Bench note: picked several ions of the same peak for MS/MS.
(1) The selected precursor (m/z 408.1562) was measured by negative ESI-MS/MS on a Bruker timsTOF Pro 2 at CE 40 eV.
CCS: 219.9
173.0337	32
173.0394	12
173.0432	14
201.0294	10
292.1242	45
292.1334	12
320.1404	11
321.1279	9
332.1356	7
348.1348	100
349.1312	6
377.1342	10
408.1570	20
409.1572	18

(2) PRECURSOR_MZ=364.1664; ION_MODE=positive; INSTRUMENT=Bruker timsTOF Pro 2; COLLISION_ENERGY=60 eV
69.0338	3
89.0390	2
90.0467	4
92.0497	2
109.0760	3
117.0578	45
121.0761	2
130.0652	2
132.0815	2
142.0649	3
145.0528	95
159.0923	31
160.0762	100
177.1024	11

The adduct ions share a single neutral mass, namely 363.1580 from 408.1562 as [M+HCOO]-; 363.1591 from 364.1664 as [M+H]+.
Elemental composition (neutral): C21H21N3O3. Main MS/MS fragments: from the [M+HCOO]- precursor, 348.1348 C20H18N3O3-; 320.1404 C19H18N3O2-; 173.0337 C9H5N2O2-. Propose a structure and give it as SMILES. COc1ccc2[nH]cc(CC(=O)Nc3ccccc3N3CCCC3=O)c2c1.
